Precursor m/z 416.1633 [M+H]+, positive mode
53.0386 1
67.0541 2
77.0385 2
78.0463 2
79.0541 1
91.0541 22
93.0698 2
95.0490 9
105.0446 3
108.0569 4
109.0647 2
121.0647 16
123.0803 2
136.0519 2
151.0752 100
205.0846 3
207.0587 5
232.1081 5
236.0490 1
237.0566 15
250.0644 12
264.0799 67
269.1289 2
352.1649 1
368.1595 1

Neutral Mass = 415.1566
Formula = C21H25N3O4S
Groups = methoxy; thioether; benzene ring; pyridine; pyrimidine
Smiles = CCCc1cnc2c(c1SCc1cc(OC)cc(OC)c1)c(=O)n(C)c(=O)n2C
Instrument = Orbitrap ID-X
Collision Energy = NCE 60%
